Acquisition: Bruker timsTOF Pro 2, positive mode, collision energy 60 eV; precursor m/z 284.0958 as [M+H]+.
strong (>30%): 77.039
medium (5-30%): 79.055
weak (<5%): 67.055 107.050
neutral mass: 283.0878
formula: C13H17NO4S
fragments: 79.055 C6H7+; 77.039 C6H5+
smiles: O=C(COc1ccccc1)NC1CCS(=O)(=O)CC1
